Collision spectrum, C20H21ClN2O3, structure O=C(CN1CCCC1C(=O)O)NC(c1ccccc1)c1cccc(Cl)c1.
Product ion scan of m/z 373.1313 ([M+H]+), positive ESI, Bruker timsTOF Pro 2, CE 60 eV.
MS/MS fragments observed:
100.076 6 C5H10NO+
128.072 2 C6H10NO2+
165.071 100 C13H9+
166.078 98 C13H10+
199.033 2 C13H8Cl+
201.048 3 C13H10Cl+
Ion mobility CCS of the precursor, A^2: 195.3
